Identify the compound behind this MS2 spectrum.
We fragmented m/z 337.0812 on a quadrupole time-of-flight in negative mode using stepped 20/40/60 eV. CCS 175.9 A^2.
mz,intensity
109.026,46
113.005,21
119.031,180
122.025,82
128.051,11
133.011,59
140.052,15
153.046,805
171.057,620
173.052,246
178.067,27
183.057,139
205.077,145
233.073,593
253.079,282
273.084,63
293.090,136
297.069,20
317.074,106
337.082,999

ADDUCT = [M-H]-
NEUTRAL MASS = 338.0878
PRECURSOR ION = C16H12F3N2O3-
FRAGMENTS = 317.074 C16H11F2N2O3-; 293.090 C15H12F3N2O-; 253.079 C15H10FN2O-; 205.077 C14H9N2-; 183.057 C11H7N2O-; 171.057 C10H7N2O-; 153.046 C10H5N2-; 119.031 C5H5F2O-
NEUTRAL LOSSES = FH (hydrogen fluoride) to 317.074, CO2 (carbon dioxide) to 293.090
FORMULA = C16H13F3N2O3
RDBE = 10
GROUPS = carboxylic acid, amide, benzene ring, pyridine, pyrrolidine, trifluoromethyl
SMILES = O=C(O)C1CN(C(=O)c2ccc3ccccc3n2)CC1C(F)(F)F
